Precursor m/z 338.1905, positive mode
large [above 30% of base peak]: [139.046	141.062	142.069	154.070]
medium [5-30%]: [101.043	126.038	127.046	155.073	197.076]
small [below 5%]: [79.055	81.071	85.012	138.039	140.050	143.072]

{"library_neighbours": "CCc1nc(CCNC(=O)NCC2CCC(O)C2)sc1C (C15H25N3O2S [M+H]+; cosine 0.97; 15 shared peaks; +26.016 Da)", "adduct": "[M+H]+", "neutral_mass": "337.1824", "formula": "C17H27N3O2S", "smiles": "c1(CCNC(=O)NC2CCCC3OCCC23)nc(CC)c(C)s1", "name": "3-[2-(4-ethyl-5-methyl-1,3-thiazol-2-yl)ethyl]-1-(octahydro-1-benzofuran-4-yl)urea", "instrument": "Bruker timsTOF Pro 2", "collision_energy": "60 eV", "ccs": "184.7"}
